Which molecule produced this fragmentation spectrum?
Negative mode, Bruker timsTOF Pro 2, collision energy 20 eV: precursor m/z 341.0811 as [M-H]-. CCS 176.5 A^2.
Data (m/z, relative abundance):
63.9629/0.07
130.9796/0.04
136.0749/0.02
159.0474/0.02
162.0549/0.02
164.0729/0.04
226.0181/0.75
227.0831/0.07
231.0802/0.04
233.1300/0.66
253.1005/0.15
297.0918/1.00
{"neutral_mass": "342.0886", "precursor_ion": "C14H17N2O6S-", "fragments": "297.0918 C13H17N2O4S-; 253.1005 C12H17N2O2S-; 226.0181 C9H8NO4S-", "neutral_losses": "CO2 (carbon dioxide) to 297.0918", "formula": "C14H18N2O6S", "rdbe": "7", "groups": "carboxylic acid; amide; sulfonamide; pyrrolidine; furan", "smiles": "O=C(C1CCCN1S(=O)(=O)c1ccc(C(=O)O)o1)N1CCCC1"}
